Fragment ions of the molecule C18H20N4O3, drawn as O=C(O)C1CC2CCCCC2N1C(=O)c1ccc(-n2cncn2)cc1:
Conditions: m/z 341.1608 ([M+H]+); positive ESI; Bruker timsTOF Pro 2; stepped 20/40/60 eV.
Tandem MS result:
# +++ (over 30%)
145.0403, 172.0515 [C9H6N3O+], 297.1714 [C17H21N4O+], 341.1614 [C18H21N4O3+]
# ++ (5 to 30%)
90.0341 [C6H4N+], 117.0458, 118.0292 [C7H4NO+], 124.1127 [C8H14N+], 145.0637, 147.0560, 159.0801, 174.0656 [C9H8N3O+], 189.0778 [C9H9N4O+], 190.0628, 295.1558 [C17H19N4O+], 313.1663 [C17H21N4O2+]
CCS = 193.2
